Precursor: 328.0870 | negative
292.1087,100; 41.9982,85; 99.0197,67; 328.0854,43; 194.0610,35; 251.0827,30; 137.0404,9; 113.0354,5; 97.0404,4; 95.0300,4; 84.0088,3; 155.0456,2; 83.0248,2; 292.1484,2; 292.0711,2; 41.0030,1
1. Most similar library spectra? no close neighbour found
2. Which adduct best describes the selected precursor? [M+Cl]-
3. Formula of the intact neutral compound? C14H16FN3O3
4. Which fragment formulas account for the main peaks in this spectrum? 137.0404 C8H6FO-, 113.0354 C4H5N2O2-, 97.0404 C4H5N2O-, 95.0300 C6H4F-, 41.9982 CNO-
5. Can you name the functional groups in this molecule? alcohol, urea, benzene ring, aryl fluoride
6. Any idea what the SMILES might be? Cc1nocc1NC(=O)NCC(C)(O)c1ccc(F)cc1
7. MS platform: Orbitrap ID-X, MSn scans merged into one pseudo-MS2
8. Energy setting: stepped or merged NCE 15/20/40/60
